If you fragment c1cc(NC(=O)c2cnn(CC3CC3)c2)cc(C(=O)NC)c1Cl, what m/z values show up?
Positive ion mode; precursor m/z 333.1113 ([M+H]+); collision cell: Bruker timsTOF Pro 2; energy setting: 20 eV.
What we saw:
248.0226|100 C11H7ClN3O2+
279.0650|59 C12H12ClN4O2+
302.0699|83 C15H13ClN3O2+
333.1127|13 C16H18ClN4O2+
